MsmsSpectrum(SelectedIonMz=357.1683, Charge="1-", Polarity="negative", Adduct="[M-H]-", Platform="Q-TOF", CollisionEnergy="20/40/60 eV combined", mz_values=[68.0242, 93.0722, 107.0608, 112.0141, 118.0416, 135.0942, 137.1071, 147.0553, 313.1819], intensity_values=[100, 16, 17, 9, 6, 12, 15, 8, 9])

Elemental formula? C17H22N6O3
Assigned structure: C#CCCC1(CCC(=O)NC2CCCCC2n2cc(C(=O)O)nn2)N=N1
